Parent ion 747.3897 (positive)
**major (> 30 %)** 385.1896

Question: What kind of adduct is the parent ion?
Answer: [2M+Na]+
Question: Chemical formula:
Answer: C20H27FN2O3
Question: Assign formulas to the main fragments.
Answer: 385.1896 C20H27FN2NaO3+
Question: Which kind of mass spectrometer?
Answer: Bruker timsTOF Pro 2
Question: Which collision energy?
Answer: 20 eV
Question: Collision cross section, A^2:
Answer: 268.9
